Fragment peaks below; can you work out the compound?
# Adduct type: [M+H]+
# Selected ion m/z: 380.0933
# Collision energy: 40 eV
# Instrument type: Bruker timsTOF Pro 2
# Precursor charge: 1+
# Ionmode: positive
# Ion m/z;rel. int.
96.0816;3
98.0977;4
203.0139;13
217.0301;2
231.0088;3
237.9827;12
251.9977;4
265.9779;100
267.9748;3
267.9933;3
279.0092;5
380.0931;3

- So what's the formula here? C18H19Cl2N3O2
- Annotation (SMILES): CN1CCC(CNC(=O)c2ccc(Oc3cccc(Cl)c3Cl)nc2)C1
